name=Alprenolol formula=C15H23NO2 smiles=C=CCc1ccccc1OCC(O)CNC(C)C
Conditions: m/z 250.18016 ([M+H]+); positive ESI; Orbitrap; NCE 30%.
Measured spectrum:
Tall, over 30% | 56.04938,72.08061,74.05987,98.09631,116.10692,173.09639,250.18089
Medium, 5 to 30% | 58.06502,91.05409,117.06985,131.04915,145.06483,145.10135,147.08052
